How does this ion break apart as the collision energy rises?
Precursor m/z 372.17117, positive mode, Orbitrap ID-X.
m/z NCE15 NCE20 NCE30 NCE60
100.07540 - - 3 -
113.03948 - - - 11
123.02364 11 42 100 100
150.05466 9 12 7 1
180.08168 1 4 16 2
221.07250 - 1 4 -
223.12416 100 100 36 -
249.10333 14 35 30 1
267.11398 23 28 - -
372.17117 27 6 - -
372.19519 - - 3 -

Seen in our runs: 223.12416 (C12H16FN2O+) tops the low-energy scan, 123.02364 (C7H4FO+) tops the high-energy scan.
ADDUCT: [M+H]+
FRAGMENTS: 249.10333 C13H14FN2O2+; 223.12416 C12H16FN2O+; 180.08168 C10H11FNO+; 150.05466 C8H8NO2+; 123.02364 C7H4FO+
FORMULA: C20H22FN3O3
SMILES: N1(C(=O)Nc2ccccc2OC)CCCN(C(=O)c2cccc(F)c2)CC1
